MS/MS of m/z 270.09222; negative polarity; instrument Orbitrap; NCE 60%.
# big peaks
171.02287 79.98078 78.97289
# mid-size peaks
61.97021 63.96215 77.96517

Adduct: [M-H]-
Formula: C11H17N3O3S
Name: Carbutamide
Smiles: CCCCNC(=O)NS(=O)(=O)c1ccc(N)cc1
